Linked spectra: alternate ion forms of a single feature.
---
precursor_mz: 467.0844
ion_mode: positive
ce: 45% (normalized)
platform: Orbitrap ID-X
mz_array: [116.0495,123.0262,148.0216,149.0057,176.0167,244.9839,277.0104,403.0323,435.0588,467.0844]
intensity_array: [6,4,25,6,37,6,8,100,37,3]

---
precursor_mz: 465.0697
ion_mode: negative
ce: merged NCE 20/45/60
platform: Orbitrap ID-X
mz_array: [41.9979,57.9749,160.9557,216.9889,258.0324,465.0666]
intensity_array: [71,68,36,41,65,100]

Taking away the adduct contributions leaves 466.0771 from 467.0844 as [M+H]+, 466.0770 from 465.0697 as [M-H]-.
What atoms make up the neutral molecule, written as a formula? C22H18N4O4S2
Note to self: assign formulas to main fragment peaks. from the [M-H]- precursor, 41.9979 CNO-
Putative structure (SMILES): c1(-c2nc(-c3nc(-c4ccccc4)c(NC(=O)OC)s3)sc2NC(=O)OC)ccccc1
